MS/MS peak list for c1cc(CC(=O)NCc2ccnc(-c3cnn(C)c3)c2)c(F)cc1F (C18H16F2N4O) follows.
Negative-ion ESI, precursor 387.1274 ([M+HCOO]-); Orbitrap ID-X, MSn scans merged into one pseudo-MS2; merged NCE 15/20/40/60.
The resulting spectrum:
44.9976   437
127.0359   75 C7H5F2-
134.0410   100 C8H5FN-
149.0280   999
158.0721   38 C9H8N3-
162.0358   70 C9H5FNO-
321.1153   483 C18H14FN4O-
341.1214   107 C18H15F2N4O-
